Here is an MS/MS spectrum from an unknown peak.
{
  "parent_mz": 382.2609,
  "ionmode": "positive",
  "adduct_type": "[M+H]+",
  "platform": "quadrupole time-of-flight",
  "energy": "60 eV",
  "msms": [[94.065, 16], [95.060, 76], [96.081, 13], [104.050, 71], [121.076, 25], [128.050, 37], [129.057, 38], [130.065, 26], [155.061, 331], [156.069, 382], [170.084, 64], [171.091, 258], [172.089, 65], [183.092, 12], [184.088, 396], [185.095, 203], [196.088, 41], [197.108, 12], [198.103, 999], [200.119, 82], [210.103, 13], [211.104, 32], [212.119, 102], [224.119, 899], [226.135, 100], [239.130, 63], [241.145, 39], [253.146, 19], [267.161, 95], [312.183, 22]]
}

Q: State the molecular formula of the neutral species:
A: C22H31N5O
Q: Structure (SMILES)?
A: CCC(C)(C)NC(=O)C(C)N1CCN(c2ccnc(-c3ccccc3)n2)CC1
